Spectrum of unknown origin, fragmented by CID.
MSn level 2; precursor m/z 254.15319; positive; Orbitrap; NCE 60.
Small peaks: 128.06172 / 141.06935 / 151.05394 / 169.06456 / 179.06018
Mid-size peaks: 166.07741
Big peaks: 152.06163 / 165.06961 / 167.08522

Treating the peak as [M+H]+ leaves a neutral of 254.15319 - 1.0073 = 253.1459 Da.
6 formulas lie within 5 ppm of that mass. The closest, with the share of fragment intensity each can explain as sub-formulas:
C9H23N3O3S -0.4 ppm, 1%
C7H17F2N7O -1.4 ppm, 48%
C17H19NO -3.0 ppm, 100%
C10H16FN7 +3.1 ppm, 99%
Most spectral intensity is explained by C17H19NO; it sits at -3.0 ppm with RDBE 9.
Candidate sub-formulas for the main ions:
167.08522 C13H11+, loss of C4H9NO
166.07741 C13H10+, loss of C4H10NO
165.06961 C13H9+, loss of C4H11NO
Bond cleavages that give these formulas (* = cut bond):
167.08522 *C(c1ccccc1)c1ccccc1
166.07741 *C(c1ccccc1)c1ccccc1
165.06961 *C(c1ccccc1)c1ccccc1
Verdict: CC1C(O)CN1C(c1ccccc1)c1ccccc1 (formula C17H19NO).
